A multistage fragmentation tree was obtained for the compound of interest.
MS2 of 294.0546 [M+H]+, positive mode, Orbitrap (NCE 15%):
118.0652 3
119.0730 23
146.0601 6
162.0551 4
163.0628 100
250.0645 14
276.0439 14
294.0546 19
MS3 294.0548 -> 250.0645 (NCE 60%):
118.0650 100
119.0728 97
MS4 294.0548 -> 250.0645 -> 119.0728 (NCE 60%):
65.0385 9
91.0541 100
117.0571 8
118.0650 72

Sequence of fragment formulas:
C12H12N3O4S+ -(CO2)-> C11H12N3O2S+ -(C3H3N2O2S)-> C8H9N+
Formula	C12H11N3O4S
Smiles	O=C(O)c1ccc2c(c1)CCN2S(=O)(=O)c1cnc[nH]1
Name	1-(1H-imidazole-4-sulfonyl)-2,3-dihydro-1H-indole-5-carboxylic acid
